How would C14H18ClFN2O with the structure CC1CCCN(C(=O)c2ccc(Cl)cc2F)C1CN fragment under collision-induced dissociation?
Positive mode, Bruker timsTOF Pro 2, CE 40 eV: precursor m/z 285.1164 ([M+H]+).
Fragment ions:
93.071 (21), 95.086 (143, C7H11+), 112.112 (120, C7H14N+), 128.991 (51, C6H3ClF+), 156.986 (999, C7H3ClFO+), 174.012 (21, C7H6ClFNO+), 268.091 (191, C14H16ClFNO+)
